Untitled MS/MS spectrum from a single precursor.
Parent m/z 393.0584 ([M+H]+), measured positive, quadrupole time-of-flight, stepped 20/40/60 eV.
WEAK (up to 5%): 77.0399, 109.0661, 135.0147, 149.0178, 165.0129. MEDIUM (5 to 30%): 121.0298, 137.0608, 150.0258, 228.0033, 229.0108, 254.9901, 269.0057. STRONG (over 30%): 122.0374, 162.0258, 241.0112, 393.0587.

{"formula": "C17H16N2O5S2", "name": "N-(6-methanesulfonyl-1,3-benzothiazol-2-yl)-2-(2-methoxyphenoxy)acetamide", "smiles": "COc1ccccc1OCC(=O)Nc1nc2ccc(S(C)(=O)=O)cc2s1"}
